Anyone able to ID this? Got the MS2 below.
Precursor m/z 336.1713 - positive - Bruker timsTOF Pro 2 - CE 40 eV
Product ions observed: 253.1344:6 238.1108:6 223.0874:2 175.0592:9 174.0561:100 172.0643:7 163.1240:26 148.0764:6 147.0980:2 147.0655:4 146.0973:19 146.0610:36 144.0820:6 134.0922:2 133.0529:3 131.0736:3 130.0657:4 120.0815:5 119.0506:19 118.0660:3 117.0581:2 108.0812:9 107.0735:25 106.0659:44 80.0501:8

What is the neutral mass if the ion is [M+H]+? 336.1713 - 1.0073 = 335.1640 Da.
Mass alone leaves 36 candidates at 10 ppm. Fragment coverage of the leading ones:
C17H22FN3O3 -1.5 ppm, 92%
C20H21N3O2 +1.9 ppm, 95%
C15H22ClN7 +4.5 ppm, 91%
C17H25N3O2S -8.1 ppm, 94%
Candidate C20H21N3O2 preferred (+1.9 ppm, RDBE 12); candidates such as C17H25N3O2S achieve the same coverage only with more heteroatom kinds.
Peak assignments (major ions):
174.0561 C10H8NO2+, loss of C10H14N2
163.1240 C10H15N2+, loss of C10H7NO2
146.0973 C10H12N+, loss of C10H10N2O2
146.0610 C9H8NO+, loss of C11H14N2O
108.0812 C7H10N+, loss of C13H12N2O2
107.0735 C7H9N+, loss of C13H13N2O2
106.0659 C7H8N+, loss of C13H14N2O2
Parts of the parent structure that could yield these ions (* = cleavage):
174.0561 *C(=O)c1cc2ccc(OC)cc2[nH]1
163.1240 *N(C1CC1)C(C)c1cccnc1
146.0610 *c1cc2ccc(OC)cc2[nH]1
108.0812 *C(C)c1cccnc1
Best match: COc1ccc2cc(C(=O)N(C3CC3)C(C)c3cccnc3)[nH]c2c1 [C20H21N3O2]
